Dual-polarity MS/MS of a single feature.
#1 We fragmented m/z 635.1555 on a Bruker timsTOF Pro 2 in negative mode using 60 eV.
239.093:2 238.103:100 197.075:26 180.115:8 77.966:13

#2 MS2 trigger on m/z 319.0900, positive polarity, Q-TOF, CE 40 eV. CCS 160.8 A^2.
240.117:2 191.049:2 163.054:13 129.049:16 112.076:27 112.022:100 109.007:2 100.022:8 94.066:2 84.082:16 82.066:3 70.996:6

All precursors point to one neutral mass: 318.0814 from 635.1555 as [2M-H]-, 318.0827 from 319.0900 as [M+H]+.
Formula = C11H18N4O3S2
Fragments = from the [M+H]+ precursor, 163.054 C5H11N2O2S+; 129.049 C5H9N2S+; 112.076 C6H10NO+; 112.022 C5H6NS+; 84.082 C5H10N+
Smiles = Cc1ncc(CNC(=O)C2CCN(S(N)(=O)=O)CC2)s1
